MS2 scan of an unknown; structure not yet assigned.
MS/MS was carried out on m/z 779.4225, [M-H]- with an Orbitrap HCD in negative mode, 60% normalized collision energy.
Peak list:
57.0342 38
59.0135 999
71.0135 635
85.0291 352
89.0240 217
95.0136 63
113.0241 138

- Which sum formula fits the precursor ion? C41H63O14-
- Fragment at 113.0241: C5H5O3-
- Structurally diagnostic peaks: 113.0241 = hexuronic-acid or hexose ring fragment; 59.0135 = acetate or sugar cross-ring ion
- Provide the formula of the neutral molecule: C41H64O14
- Ring/double-bond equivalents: 10
- Annotated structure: CC1(C)CCC2(C(=O)O)CCC3(C)C(=CCC4C5(C)CCC(OC6OC(C(=O)O)C(OC7OCC(O)C(O)C7O)C(O)C6O)C(C)(C)C5CCC43C)C2C1O
